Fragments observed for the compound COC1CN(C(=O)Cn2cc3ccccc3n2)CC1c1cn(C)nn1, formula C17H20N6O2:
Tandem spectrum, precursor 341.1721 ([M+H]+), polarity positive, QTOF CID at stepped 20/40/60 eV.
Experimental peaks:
{77.0395, 9}, {80.0505, 5}, {94.0656, 10}, {103.0549, 9}, {104.0503, 10}, {108.0688, 4}, {121.0768, 26}, {124.0764, 5}, {126.0921, 5}, {131.0611, 61}, {135.0924, 8}, {159.0561, 16}, {163.0873, 5}, {183.1250, 21}, {223.1197, 14}, {341.1733, 100}
